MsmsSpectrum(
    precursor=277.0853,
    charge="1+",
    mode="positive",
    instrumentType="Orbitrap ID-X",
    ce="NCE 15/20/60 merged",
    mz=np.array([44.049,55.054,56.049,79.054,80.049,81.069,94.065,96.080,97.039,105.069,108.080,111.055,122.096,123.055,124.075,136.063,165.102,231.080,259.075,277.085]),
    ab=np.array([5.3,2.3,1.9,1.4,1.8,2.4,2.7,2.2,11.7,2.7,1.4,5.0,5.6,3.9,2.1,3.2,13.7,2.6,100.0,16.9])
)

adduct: [M+H]+
formula: C10H16N2O5S
smiles: O=C(O)CCCCC1C2NC(=O)NC2CS1(=O)=O
name: Biotin sulfone
